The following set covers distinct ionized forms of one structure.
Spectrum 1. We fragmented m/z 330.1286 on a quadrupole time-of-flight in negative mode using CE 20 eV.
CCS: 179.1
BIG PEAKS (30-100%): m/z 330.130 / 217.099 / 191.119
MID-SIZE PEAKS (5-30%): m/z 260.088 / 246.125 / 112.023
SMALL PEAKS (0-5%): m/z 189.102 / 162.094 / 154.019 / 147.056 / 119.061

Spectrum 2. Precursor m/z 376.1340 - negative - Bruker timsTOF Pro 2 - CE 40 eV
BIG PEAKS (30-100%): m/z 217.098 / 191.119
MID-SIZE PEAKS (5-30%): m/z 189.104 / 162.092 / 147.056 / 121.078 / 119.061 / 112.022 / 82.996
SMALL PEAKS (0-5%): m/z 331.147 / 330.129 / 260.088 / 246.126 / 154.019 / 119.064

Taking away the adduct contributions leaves 331.1359 from 330.1286 as [M-H]-, 331.1358 from 376.1340 as [M+HCOO]-.
Q: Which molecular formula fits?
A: C17H21N3O2S
Q: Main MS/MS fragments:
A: from the [M-H]- precursor, 260.088 C13H14N3OS-, 246.125 C13H16N3O2-, 217.099 C12H13N2O2-, 191.119 C11H15N2O-, 112.023 C5H6NS-
Q: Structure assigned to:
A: N-{3-[({[(thiophen-2-yl)methyl]carbamoyl}amino)methyl]phenyl}butanamide
Q: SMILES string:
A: CCCC(=O)Nc1cccc(CNC(=O)NCc2cccs2)c1
